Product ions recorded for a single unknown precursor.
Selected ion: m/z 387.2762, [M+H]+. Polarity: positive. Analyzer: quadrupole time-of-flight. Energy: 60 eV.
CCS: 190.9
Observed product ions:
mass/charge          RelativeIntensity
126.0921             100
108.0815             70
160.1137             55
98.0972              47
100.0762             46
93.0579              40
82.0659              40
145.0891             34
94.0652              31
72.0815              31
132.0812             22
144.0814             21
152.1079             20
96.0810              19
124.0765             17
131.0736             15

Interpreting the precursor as [M+H]+ gives M = 387.2762 - 1.0073, i.e. 386.2689 Da.
Against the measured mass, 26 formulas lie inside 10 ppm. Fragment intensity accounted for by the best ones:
C19H35FN4O3 -1.0 ppm, 93%
C22H34N4O2 +1.9 ppm, 100%
C20H39N2O3P -2.3 ppm, 84%
C21H39ClN2O2 -2.8 ppm, 76%
C15H31FN10O +5.9 ppm, 97%
In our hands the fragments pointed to C22H34N4O2: +1.9 ppm, RDBE 8.
Explained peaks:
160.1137 C11H14N+, loss of C11H21N3O2
126.0921 C7H12NO+, loss of C15H23N3O
108.0815 C7H10N+, loss of C15H25N3O2
100.0762 C5H10NO+, loss of C17H25N3O
98.0972 C6H12N+, loss of C16H23N3O2
93.0579 C6H7N+, loss of C16H28N3O2
82.0659 C5H8N+, loss of C17H27N3O2
Everything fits NC(=O)C1CCCN(Cc2ccccc2NC2CCN(C3CCOC3)CC2)C1, a C22H34N4O2 molecule.
